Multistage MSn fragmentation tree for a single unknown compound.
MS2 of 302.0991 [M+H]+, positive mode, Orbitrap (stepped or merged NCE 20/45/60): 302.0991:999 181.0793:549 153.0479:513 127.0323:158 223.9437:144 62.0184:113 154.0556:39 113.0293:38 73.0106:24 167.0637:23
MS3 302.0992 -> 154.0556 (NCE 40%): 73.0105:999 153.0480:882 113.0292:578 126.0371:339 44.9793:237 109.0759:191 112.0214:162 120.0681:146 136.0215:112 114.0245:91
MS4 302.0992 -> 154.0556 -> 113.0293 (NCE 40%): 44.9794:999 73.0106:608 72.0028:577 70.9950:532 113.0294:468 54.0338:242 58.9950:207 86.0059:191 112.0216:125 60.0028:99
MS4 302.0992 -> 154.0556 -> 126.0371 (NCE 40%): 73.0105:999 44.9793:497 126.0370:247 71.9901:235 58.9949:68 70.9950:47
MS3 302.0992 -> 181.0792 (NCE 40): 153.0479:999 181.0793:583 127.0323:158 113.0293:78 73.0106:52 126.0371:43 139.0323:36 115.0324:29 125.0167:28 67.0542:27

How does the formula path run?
C12H20N3O2S2+ -(C5H10NO2S)-> C7H10N2S+ -(C2H3N)-> C5H7NS+
C12H20N3O2S2+ -(C5H10NO2S)-> C7H10N2S+ -(CH2N)-> C6H8NS+
C12H20N3O2S2+ -(C3H7NO2S)-> C9H13N2S+
Q: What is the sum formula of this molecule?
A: C12H19N3O2S2
Q: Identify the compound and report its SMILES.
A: Cc1cnc(N2CCCC(NS(=O)(=O)C3CC3)C2)s1
